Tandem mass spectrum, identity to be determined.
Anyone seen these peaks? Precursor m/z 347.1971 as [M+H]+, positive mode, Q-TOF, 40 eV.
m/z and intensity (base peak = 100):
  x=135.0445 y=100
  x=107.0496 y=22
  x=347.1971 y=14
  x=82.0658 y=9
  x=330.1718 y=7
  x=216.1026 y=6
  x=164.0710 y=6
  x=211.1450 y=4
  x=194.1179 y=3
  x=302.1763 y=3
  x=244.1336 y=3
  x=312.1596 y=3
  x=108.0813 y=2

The [M+H]+ assignment implies a neutral mass of 347.1971 - 1.0073 = 346.1898 Da.
Tolerance 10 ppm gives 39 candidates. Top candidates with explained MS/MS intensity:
C12H26N8O2S -0.3 ppm, 100%
C19H26N2O4 +1.6 ppm, 98%
C13H27N6O3P +4.6 ppm, 97%
C12H23FN8O3 +6.1 ppm, 94%
Fragment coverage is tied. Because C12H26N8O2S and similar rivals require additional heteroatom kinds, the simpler C19H26N2O4 is chosen (+1.6 ppm; RDBE 8).
Taking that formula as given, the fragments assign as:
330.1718 C19H24NO4+, loss of ammonia (H3N)
216.1026 C13H14NO2+, loss of C6H13NO2
211.1450 C11H19N2O2+, loss of C8H8O2
194.1179 C11H16NO2+, loss of C8H11NO2
164.0710 C9H10NO2+, loss of C10H17NO2
135.0445 C8H7O2+, loss of C11H20N2O2
107.0496 C7H7O+, loss of C12H20N2O3
82.0658 C5H8N+, loss of C14H19NO4
Rough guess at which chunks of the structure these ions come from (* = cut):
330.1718 *C(=O)C1CCOC1CC1CCN(Cc2ccc(C(=O)O)cc2)CC1
216.1026 *C1CCN(Cc2ccc(C(=O)O)cc2)CC1
211.1450 *N1CCC(CC2OCCC2C(N)=O)CC1
194.1179 *C(=O)C1CCOC1CC1CCN(*)CC1
Formula C19H26N2O4 - structure NC(=O)C1CCOC1CC1CCN(Cc2ccc(C(=O)O)cc2)CC1.
